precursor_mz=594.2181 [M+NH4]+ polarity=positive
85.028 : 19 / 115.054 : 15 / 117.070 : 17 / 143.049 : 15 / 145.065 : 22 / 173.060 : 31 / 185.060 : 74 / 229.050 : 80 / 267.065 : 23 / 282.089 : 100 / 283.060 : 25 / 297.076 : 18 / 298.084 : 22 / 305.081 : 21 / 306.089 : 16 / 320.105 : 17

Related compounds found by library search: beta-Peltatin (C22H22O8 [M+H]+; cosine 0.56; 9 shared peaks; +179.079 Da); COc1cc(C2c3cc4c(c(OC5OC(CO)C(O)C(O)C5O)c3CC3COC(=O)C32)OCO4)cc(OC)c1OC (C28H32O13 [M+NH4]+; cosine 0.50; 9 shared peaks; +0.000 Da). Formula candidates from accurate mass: C28H32O13 (0.0 ppm), C32H26FN6O2P (+0.7 ppm), C23H32ClF3N8S2 (+1.9 ppm), C17H35Cl2N10O6P (-2.3 ppm), C25H38ClN2O7PS (+2.9 ppm); 367 CHNOPSFCl formulas within 5 ppm. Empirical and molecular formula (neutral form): C28H32O13. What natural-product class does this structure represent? Shikimates and Phenylpropanoids > Lignans > Arylnaphthalene and aryltetralin lignans. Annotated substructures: lactone; alcohol; methoxy; glycoside; benzene ring. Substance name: Podophyllotoxin 4-O-glucoside. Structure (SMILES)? COc1cc(C2c3cc4c(cc3C(OC3OC(CO)C(O)C(O)C3O)C3COC(=O)C23)OCO4)cc(OC)c1OC. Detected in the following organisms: Sinopodophyllum hexandrum, Linum flavum, Linum catharticum and 1 more. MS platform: Orbitrap ID-X. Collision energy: NCE 60%.
